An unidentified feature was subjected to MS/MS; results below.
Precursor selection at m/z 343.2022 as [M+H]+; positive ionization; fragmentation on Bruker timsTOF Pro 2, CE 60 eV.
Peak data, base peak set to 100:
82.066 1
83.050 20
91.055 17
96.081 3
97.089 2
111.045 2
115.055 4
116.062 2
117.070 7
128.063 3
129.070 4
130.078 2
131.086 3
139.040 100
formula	C20H26N2O3
smiles	Cc1cc(CO)oc1C(=O)NCC1CCCN(C)C1c1ccccc1
name	5-(hydroxymethyl)-3-methyl-N-{[(2S,3R)-1-methyl-2-phenylpiperidin-3-yl]methyl}furan-2-carboxamide
